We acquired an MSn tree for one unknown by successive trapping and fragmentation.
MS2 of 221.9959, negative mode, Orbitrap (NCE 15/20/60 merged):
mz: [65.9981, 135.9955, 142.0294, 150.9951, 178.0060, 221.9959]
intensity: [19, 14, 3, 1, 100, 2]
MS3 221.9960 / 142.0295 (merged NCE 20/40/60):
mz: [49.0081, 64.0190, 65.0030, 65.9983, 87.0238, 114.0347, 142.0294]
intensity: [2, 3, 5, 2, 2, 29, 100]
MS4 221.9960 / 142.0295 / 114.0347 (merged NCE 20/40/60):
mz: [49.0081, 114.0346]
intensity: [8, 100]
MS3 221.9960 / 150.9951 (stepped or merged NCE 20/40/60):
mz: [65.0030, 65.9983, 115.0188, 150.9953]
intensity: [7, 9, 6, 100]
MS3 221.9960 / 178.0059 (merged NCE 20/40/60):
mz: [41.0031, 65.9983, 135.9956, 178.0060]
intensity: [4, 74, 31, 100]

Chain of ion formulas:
C10H5ClNO3-, minus CHClO2 gives C9H4NO-, minus CO gives C8H4N-
C10H5ClNO3-, minus CO2 gives C9H5ClNO-
{"adduct": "[M-H]-", "formula": "C10H6ClNO3", "smiles": "c1cc(-c2oncc2C(=O)O)ccc1Cl"}
